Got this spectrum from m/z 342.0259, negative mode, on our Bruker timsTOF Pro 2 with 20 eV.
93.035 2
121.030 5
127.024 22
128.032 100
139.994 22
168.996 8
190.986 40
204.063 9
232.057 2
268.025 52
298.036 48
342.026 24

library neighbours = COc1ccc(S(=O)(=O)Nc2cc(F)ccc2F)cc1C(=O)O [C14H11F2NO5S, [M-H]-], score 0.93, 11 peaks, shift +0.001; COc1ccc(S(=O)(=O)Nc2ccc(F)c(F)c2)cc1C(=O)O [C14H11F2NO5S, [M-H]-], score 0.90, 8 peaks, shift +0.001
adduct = [M-H]-
neutral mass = 343.0326
formula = C14H11F2NO5S
fragments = 298.036 C13H10F2NO3S-, 168.996 C7H5O3S-, 139.994 C6H4O2S-, 128.032 C6H4F2N-, 121.030 C7H5O2-
rdbe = 9
groups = carboxylic acid; methoxy; aniline nitrogen; sulfonamide; benzene ring; aryl fluoride
smiles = S(=O)(=O)(Nc1cc(F)cc(F)c1)c1ccc(OC)c(C(=O)O)c1
